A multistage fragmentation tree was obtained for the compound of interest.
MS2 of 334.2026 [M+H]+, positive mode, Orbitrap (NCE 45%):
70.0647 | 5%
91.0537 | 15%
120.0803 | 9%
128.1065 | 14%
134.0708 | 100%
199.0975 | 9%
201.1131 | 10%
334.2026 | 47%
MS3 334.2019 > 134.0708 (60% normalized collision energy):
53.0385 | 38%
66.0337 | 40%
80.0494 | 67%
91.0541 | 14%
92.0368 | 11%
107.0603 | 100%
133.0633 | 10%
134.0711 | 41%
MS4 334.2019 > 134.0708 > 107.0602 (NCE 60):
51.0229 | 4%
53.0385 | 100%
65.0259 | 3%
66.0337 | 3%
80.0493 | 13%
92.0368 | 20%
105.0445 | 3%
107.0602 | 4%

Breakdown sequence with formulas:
C20H24N5+ -(C13H16N2)-> C7H8N3+ -(CHN)-> C6H7N2+
{"formula": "C20H23N5", "smiles": "Cc1cc2ncnc(N3CC4CN(Cc5ccccc5)CC4C3)c2[nH]1", "name": "2-benzyl-5-{6-methyl-5H-pyrrolo[3,2-d]pyrimidin-4-yl}-octahydropyrrolo[3,4-c]pyrrole"}
